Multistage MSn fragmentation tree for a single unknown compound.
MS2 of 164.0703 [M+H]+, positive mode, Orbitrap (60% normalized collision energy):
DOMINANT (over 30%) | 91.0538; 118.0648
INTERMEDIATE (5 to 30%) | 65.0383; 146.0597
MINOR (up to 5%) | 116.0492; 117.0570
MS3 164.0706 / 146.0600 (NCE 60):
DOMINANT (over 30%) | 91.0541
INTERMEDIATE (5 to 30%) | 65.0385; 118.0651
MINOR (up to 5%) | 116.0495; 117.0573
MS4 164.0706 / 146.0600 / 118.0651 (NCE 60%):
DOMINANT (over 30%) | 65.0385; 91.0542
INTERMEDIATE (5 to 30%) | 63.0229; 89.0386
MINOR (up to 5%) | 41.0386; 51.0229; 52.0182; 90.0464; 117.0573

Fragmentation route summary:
C9H10NO2+, minus H2O gives C9H8NO+, minus CO gives C8H8N+
Formula	C9H9NO2
Smiles	O=C(O)c1cccc2c1NCC2
